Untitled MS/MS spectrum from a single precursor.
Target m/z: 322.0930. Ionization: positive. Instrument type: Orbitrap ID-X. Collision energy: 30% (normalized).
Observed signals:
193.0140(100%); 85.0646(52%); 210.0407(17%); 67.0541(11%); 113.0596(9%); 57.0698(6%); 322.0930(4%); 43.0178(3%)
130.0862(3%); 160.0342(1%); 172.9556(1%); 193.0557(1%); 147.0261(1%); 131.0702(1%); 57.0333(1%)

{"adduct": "[M+H]+", "fragments": "210.0407 C10H12NS2+; 193.0140 C10H9S2+; 113.0596 C6H9O2+; 85.0646 C5H9O+; 67.0541 C5H7+", "formula": "C16H19NO2S2", "groups": "amide; thiophene", "smiles": "O=C(NCCc1ccc(-c2ccsc2)s1)C1CCOCC1"}
